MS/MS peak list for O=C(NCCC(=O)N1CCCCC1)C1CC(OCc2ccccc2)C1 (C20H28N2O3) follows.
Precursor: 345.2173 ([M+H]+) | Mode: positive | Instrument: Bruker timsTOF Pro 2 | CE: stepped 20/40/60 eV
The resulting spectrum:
86.097/0.38
91.055/1.00
110.061/0.02
112.077/0.07
120.082/0.03
128.108/0.03
140.108/0.39
157.134/0.09
162.092/0.02
183.113/0.02
189.092/0.03
218.118/0.02
237.160/0.11
247.181/0.02
260.129/0.68
345.218/0.48
